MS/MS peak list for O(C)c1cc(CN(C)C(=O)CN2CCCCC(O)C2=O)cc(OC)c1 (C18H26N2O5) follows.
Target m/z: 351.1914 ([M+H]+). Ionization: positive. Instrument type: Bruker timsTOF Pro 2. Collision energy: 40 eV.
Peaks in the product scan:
mass	relative abundance
70.0653	6
85.0650	9
91.0545	2
114.0918	100
121.0652	2
142.0866	57
151.0758	29
170.0818	18
Ion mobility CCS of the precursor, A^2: 181.3
